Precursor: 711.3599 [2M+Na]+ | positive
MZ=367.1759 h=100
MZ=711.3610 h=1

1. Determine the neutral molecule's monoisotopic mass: 344.1848
2. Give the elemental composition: C18H24N4O3
3. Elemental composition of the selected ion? C36H48N8NaO6+
4. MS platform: Bruker timsTOF Pro 2
5. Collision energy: 20 eV
6. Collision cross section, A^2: 257.9
